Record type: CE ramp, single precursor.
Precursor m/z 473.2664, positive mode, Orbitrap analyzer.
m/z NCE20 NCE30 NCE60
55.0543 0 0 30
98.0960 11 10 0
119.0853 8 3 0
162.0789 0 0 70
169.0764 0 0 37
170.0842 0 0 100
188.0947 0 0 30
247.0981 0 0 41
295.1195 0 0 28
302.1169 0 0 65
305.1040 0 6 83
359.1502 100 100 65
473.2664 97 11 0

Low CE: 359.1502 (C21H19N4O2+) most intense. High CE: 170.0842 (C11H10N2+) most intense.
Adduct: [M+H]+
Formula: C27H32N6O2
Smiles: COc1cc(C(=O)N2CC(N)CCC2C)cc2nc(-c3cc4cccnc4n3CC3CC3)n(C)c12
